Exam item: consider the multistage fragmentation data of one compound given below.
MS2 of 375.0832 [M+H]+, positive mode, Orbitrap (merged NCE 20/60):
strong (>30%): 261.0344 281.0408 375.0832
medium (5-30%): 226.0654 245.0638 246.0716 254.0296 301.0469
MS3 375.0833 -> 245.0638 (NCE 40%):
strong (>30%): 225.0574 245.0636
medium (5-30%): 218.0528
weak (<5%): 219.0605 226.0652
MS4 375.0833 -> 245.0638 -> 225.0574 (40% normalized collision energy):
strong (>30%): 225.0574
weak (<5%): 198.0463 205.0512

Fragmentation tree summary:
C15H15ClF3N4O2+ -(C3H8ClFO2)-> C12H7F2N4+ -(FH)-> C12H6FN4+
Q: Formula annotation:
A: C15H14ClF3N4O2
Q: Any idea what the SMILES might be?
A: Cc1[nH]c2c(N3CCOC(CO)C3)c(C#N)c(C(F)(F)F)nc2c1Cl
